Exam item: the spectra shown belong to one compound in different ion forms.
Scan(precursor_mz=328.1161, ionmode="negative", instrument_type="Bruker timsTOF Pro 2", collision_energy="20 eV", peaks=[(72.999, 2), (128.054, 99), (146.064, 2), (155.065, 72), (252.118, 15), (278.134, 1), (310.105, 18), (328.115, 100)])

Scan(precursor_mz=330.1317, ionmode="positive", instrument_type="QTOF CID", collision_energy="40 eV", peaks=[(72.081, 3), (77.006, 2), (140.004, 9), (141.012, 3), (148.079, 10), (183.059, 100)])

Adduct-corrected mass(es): 329.1234 from 328.1161 as [M-H]-, 329.1244 from 330.1317 as [M+H]+.
Predicted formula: C14H23N3O2S2. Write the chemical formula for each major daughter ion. from the [M-H]- precursor, 310.105 C14H20N3OS2-, 252.118 C12H18N3OS-, 155.065 C7H11N2S-, 128.054 C6H10NS-. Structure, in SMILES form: CC(C)Cc1cnc(NC(=O)N2CCS(=O)C(C)(C)C2)s1.
